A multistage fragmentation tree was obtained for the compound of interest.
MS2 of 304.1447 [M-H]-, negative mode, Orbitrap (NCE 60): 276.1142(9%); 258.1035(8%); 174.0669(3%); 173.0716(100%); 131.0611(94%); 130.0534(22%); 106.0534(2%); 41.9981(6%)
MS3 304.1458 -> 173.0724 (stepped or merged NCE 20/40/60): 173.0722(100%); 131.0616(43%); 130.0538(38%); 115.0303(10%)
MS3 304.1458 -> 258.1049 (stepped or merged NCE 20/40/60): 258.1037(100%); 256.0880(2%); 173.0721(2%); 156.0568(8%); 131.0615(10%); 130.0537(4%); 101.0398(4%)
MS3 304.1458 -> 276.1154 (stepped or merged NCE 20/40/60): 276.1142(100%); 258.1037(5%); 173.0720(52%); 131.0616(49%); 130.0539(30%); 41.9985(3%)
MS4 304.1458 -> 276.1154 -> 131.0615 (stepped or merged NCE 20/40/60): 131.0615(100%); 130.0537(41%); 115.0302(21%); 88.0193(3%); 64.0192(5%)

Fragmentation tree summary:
C19H18N3O- -(C2H6O)-> C17H12N3-
C19H18N3O- -(C2H4)-> C17H14N3O- -(C9H7NO)-> C8H7N2-
FORMULA	C19H19N3O
SMILES	c1(C(=O)NC2(c3ccccc3)CCC2)cccc2[nH]c(C)nc12
